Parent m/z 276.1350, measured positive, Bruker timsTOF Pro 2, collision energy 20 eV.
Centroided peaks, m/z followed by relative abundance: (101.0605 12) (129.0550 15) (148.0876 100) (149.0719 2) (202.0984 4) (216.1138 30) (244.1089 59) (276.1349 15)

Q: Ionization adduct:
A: [M+H]+
Q: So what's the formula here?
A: C14H17N3O3
Q: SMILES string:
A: COC(=O)CCCC(=O)Nc1cc(C)c2cn[nH]c2c1
